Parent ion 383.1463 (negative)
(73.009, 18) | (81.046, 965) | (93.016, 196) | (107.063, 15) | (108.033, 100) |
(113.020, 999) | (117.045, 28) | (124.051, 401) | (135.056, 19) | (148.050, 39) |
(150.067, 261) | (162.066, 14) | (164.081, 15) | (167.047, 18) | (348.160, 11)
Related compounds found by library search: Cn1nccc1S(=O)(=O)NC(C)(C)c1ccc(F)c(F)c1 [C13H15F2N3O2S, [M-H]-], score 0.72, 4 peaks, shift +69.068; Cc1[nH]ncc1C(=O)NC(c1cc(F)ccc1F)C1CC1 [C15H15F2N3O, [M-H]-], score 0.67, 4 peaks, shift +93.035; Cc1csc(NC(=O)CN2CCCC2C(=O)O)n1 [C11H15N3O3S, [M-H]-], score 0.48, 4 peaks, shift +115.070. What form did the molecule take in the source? [M+Cl]-. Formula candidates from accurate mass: C10H24ClF3N8 (+1.3 ppm), C18H22F2N4O (+2.1 ppm), C14H27F3O6 (+2.7 ppm), C13H28F3N2O3P (-5.9 ppm), C15H28F4O2S (+6.6 ppm); 44 CHNOPSFCl formulas within 10 ppm. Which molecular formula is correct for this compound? C18H22F2N4O. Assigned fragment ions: 150.067 C7H8N3O-, 148.050 C7H6N3O-, 124.051 C5H6N3O-, 113.020 C6H3F2-, 81.046 C4H5N2-. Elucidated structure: Cc1nc(C(=O)NC2CCN(C(C)C)C2c2ccc(F)c(F)c2)c[nH]1. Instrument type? Bruker timsTOF Pro 2. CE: 60 eV. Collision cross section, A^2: 189.8.
